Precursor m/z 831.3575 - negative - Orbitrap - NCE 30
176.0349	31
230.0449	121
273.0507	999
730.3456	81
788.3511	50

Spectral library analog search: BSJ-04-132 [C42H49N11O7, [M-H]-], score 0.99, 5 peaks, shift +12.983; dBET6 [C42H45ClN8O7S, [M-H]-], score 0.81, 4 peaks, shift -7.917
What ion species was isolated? [M-H]-
Enter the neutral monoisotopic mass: 832.3657
Composition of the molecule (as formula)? C43H48N10O8
Resolved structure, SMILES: CC(=O)c1c(C)c2cnc(Nc3ccc(N4CCN(CCCCNC(=O)COc5cccc6c5C(=O)N(C5CCC(=O)NC5=O)C6=O)CC4)cn3)nc2n(C2CCCC2)c1=O
Compound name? BSJ-03-204
